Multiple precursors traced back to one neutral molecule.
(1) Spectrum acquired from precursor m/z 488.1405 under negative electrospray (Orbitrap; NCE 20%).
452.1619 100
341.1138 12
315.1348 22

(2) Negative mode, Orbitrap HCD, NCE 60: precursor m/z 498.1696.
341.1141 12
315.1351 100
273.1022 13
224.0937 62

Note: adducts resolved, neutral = 453.1711 from 488.1405 as [M+Cl]-, 453.1714 from 498.1696 as [M+HCOO]-.
formula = C25H20FN7O
fragments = from the [M+HCOO]- precursor, 341.1141 C19H13N6O-, 315.1351 C18H15N6-, 224.0937 C12H10N5-
smiles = Cn1cc(-c2ccc3c(Nc4cccc(NC(=O)Nc5cccc(F)c5)c4)ncnc3c2)cn1
name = SP-96
